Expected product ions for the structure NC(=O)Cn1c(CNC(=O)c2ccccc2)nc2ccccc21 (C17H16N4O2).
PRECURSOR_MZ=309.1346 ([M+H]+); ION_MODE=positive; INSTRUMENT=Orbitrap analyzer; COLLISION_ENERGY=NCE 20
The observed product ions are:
(105.0334, 84);
(131.0604, 41);
(160.0869, 96);
(188.0819, 147);
(309.1348, 999)
